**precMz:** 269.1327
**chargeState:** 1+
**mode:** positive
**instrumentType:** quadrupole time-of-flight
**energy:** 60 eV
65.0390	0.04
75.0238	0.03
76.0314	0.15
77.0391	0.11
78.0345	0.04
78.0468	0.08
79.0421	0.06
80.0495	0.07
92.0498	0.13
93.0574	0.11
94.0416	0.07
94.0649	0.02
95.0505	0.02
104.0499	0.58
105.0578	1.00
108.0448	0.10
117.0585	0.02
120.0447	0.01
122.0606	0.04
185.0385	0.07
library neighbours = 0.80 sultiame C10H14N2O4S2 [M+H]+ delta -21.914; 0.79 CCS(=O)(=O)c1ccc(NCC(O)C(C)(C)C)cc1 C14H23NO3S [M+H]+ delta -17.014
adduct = [M+H]+
candidate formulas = C13H20N2O2S (+3.3 ppm), C18H17FO (-3.4 ppm), C10H24N2O2S2 (-9.3 ppm); 19 CHNOPSFCl formulas within 10 ppm
formula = C13H20N2O2S
groups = aniline nitrogen; sulfonamide; benzene ring
smiles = C=CCCNc1ccc(S(=O)(=O)NC(C)C)cc1
